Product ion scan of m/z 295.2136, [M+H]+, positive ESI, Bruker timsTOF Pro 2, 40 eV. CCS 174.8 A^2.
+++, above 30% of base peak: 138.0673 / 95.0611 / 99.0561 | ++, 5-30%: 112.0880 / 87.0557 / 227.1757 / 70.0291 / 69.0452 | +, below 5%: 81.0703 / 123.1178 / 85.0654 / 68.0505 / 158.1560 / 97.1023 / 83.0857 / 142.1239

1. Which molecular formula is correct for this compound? C15H26N4O2
2. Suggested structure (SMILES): CC(C)(C)C1OCCC1CNC(=O)NCCn1cccn1
3. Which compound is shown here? 3-{[(2S,3R)-2-tert-butyloxolan-3-yl]methyl}-1-[2-(1H-pyrazol-1-yl)ethyl]urea
